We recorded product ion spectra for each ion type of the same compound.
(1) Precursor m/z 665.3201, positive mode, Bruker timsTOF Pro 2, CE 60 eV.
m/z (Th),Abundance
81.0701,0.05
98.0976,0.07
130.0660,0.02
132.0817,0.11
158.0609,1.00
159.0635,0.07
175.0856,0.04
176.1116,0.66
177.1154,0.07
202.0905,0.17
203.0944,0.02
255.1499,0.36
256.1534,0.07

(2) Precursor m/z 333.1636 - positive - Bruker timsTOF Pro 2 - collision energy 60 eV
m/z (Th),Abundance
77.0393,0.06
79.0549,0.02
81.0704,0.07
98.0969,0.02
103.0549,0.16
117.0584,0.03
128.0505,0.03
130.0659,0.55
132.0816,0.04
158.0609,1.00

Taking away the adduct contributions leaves 332.1564 from 665.3201 as [2M+H]+; 332.1563 from 333.1636 as [M+H]+.
formula: C18H24N2O2S
fragments: from the [M+H]+ precursor, 158.0609 C10H8NO+, 132.0816 C9H10N+, 130.0659 C9H8N+, 81.0704 C6H9+, 77.0393 C6H5+
smiles: CCS(=O)C1CCCC(NC(=O)c2c(C)[nH]c3ccccc23)C1
